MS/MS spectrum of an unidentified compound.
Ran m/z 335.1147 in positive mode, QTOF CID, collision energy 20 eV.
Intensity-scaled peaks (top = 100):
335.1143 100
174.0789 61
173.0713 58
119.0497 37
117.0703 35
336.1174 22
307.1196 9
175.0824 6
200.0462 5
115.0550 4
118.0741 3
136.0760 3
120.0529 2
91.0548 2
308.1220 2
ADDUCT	[M+H]+
FORMULA	C18H14N4O3
SMILES	Cc1cccc(-c2nnc(COc3cccc(-c4nnco4)c3)o2)c1
